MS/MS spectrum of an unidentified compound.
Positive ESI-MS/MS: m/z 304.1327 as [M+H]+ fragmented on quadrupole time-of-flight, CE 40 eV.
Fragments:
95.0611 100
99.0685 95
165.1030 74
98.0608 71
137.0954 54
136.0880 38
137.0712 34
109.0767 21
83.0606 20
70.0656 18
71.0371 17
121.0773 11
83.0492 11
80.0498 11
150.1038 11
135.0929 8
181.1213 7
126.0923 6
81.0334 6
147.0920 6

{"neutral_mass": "303.1253", "precursor_ion": "C12H22N3O4S+", "fragments": "165.1030 C9H13N2O+, 137.0712 C7H9N2O+, 136.0880 C7H10N3+, 109.0767 C6H9N2+, 99.0685 C5H9NO+, 98.0608 C5H8NO+, 95.0611 C5H7N2+, 83.0606 C4H7N2+", "formula": "C12H21N3O4S", "rdbe": "4", "groups": "methoxy; sulfonamide; pyrazole", "smiles": "COCCS(=O)(=O)NC1CCCOC1c1cnn(C)c1", "name": "2-methoxy-N-[(2R,3S)-2-(1-methyl-1H-pyrazol-4-yl)oxan-3-yl]ethane-1-sulfonamide"}
